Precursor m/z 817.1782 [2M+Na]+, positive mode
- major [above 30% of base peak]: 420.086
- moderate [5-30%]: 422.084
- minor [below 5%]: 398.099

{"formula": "C19H18F3NO3S", "instrument": "Bruker timsTOF Pro 2", "collision_energy": "stepped 20/40/60 eV", "ccs": "265.6"}
